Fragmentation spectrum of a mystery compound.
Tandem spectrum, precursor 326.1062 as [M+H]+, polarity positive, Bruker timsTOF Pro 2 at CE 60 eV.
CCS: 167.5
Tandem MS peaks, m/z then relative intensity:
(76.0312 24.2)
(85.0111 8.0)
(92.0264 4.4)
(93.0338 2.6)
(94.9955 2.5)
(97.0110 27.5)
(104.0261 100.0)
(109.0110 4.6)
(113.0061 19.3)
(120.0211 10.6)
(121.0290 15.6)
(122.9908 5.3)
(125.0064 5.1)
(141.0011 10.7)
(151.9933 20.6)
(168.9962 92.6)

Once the [M+H]+ adduct is accounted for, M = 326.1062 - 1.0073 = 325.0989 Da.
A 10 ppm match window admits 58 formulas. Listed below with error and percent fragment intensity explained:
C15H19NO5S +1.6 ppm, 100%
C16H15N5OS -2.5 ppm, 58%
C17H16N3O2P +2.8 ppm, 71%
C9H20N5O4PS +4.8 ppm, 100%
C13H16FN5O2S -6.0 ppm, 74%
Result: C15H19NO5S (+1.6 ppm, RDBE 7). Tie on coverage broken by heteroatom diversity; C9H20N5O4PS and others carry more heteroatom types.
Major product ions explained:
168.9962 C7H5O3S+, loss of C8H15NO2
151.9933 C7H4O2S+, loss of C8H16NO3
104.0261 C7H4O+, loss of C8H16NO4S
97.0110 C5H5S+, loss of C10H15NO5
76.0312 C6H4+, loss of C9H16NO5S
Confirmed: CC(C)S(=O)(=O)c1ccccc1C(=O)N1CCC(C(=O)O)C1 (C15H19NO5S).
